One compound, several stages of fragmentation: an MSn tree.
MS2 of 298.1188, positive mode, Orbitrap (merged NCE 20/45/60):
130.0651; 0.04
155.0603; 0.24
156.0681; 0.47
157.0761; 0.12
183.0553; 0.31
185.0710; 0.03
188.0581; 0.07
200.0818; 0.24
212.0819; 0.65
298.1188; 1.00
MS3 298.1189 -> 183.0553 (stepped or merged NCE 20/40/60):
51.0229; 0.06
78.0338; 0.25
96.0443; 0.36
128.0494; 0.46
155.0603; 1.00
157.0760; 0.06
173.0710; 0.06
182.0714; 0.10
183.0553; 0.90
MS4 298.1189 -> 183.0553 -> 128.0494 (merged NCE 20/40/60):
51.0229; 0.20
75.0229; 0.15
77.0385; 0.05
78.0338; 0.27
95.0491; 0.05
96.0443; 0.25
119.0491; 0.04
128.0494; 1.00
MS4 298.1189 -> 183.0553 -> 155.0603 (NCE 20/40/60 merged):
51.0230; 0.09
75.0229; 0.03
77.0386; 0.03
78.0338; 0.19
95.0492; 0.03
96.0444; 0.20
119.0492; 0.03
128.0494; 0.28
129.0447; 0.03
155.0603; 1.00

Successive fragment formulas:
C16H16N3O3+ -(C5H9NO2)-> C11H7N2O+ -(C2HNO)-> C9H6N+
C16H16N3O3+ -(C5H9NO2)-> C11H7N2O+ -(CO)-> C10H7N2+
{"adduct": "[M+H]+", "formula": "C16H15N3O3", "smiles": "O=C(NCC1(C(=O)O)CC1)c1ccc(-c2ccccn2)nc1"}
